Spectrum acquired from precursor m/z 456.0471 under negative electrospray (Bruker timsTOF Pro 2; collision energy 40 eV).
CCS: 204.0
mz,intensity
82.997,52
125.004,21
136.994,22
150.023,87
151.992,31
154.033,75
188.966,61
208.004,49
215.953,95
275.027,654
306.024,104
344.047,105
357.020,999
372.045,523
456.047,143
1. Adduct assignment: [M-H]-
2. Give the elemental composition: C18H20ClN3O5S2
3. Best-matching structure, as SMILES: O=S(=O)(c1cc(NC(=O)CN(C)C(=O)c2cccs2)ccc1Cl)N1CCOCC1
4. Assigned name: N-[4-chloro-3-(morpholine-4-sulfonyl)phenyl]-2-[N-methyl-1-(thiophen-2-yl)formamido]acetamide
